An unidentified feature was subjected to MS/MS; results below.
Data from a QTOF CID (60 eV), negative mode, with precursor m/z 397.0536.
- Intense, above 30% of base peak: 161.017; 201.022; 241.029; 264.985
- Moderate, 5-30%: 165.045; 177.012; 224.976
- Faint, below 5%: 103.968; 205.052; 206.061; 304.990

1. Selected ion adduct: [M-H]-
2. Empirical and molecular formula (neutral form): C19H15ClN4O2S
3. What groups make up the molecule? aniline nitrogen, sulfonamide, benzene ring, aryl chloride
4. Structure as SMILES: O=S(=O)(Nc1nncn1Cc1ccccc1)c1ccc(Cl)c2ccccc12
5. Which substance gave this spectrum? N-(4-benzyl-4H-1,2,4-triazol-3-yl)-4-chloronaphthalene-1-sulfonamide
